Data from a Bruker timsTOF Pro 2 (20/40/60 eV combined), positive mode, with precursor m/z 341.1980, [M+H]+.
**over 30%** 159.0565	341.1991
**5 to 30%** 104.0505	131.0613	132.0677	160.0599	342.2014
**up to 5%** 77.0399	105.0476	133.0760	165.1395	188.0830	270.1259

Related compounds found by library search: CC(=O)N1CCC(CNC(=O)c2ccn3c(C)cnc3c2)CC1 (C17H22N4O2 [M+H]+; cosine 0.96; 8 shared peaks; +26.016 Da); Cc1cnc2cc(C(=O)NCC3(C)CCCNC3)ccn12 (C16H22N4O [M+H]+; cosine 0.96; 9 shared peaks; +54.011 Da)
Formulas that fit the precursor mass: C19H24N4O2 (+2.3 ppm), C19H32OS2 (+3.7 ppm), C18H28O6 (+6.3 ppm); 37 CHNOPSFCl formulas within 10 ppm
Formula: C19H24N4O2
Lost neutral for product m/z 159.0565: C10H18N2O
Tentative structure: Cc1cn2ccc(C(=O)N3CCCC(C(=O)NCC4CC4)C3)cc2n1
What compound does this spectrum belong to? N-(cyclopropylmethyl)-1-{2-methylimidazo[1,2-a]pyridine-7-carbonyl}piperidine-3-carboxamide
